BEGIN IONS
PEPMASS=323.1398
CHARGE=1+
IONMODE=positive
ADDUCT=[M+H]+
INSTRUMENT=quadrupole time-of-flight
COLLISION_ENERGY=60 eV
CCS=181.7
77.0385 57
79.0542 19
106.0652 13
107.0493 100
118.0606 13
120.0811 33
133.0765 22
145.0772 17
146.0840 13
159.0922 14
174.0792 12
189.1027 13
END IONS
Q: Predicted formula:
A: C19H18N2O3
Q: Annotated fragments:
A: 145.0772 C9H9N2+; 120.0811 C8H10N+; 107.0493 C7H7O+; 79.0542 C6H7+; 77.0385 C6H5+
Q: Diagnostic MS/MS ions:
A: 77.0385 = phenyl
Q: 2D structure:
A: Cc1coc(-c2ccc(C)c(NC(=O)Cc3cccc(O)c3)c2)n1
Q: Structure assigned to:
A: 2-(3-hydroxyphenyl)-N-[2-methyl-5-(4-methyl-1,3-oxazol-2-yl)phenyl]acetamide
